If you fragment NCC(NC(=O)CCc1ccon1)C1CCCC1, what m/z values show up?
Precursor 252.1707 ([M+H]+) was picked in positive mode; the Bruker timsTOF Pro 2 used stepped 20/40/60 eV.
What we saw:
Intense [over 30%] at m/z 96.0447 [C5H6NO+] 124.0395 [C6H6NO2+] 235.1439 [C13H19N2O2+] 252.1705 [C13H22N3O2+].
Moderate [5 to 30%] at m/z 95.0857 [C7H11+] 123.0558 [C6H7N2O+] 141.0661 [C6H9N2O2+] 234.1598 [C13H20N3O+].
Faint [up to 5%] at m/z 67.0545 [C5H7+] 93.0695 [C7H9+] 112.1111 [C7H14N+] 137.0716 [C7H9N2O+] 153.0658 [C7H9N2O2+].
Ion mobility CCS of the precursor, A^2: 156.3
